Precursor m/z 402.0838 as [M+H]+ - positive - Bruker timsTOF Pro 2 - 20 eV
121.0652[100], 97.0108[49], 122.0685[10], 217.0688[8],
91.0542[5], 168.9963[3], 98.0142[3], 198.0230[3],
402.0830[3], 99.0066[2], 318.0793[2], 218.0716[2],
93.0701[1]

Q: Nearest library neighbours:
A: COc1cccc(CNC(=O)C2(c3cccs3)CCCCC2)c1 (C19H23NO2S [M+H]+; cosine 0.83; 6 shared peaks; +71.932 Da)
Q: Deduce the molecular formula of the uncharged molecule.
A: C20H19NO4S2
Q: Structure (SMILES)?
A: c1cc(C(=O)N(Cc2cccs2)Cc2ccccc2OC)sc1C(=O)OC
Q: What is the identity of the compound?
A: methyl 5-{[(2-methoxyphenyl)methyl][(thiophen-2-yl)methyl]carbamoyl}thiophene-2-carboxylate
